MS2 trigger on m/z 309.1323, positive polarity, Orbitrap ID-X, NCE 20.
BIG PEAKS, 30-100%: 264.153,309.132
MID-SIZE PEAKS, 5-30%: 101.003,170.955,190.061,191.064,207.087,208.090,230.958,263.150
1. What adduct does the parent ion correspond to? [M+Na]+
2. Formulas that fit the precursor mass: C15H18N4O2 (+0.4 ppm), C7H20ClFN8O (-0.6 ppm), C9H24Cl2N6 (-3.0 ppm), C10H19ClN8 (+3.4 ppm); 11 CHNOPSFCl formulas within 5 ppm
3. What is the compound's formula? C15H18N4O2
4. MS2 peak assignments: 101.003 C7HO+
5. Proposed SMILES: COc1ccc2c(c1)CCCCN2C(=O)c1cn(C)nn1
6. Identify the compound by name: 7-methoxy-1-(1-methyl-1H-1,2,3-triazole-4-carbonyl)-2,3,4,5-tetrahydro-1H-1-benzazepine
